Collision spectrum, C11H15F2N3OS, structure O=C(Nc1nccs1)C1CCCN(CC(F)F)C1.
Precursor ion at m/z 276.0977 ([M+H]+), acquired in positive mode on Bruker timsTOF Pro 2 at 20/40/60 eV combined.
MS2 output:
productMz 148.0941, int 1.00; productMz 276.0987, int 0.95; productMz 176.0890, int 0.43; productMz 101.0177, int 0.35; productMz 120.0628, int 0.24; productMz 108.0626, int 0.11; productMz 92.0313, int 0.09; productMz 195.0595, int 0.04; productMz 94.0468, int 0.04; productMz 82.0656, int 0.02; productMz 113.0176, int 0.02; productMz 156.0826, int 0.02
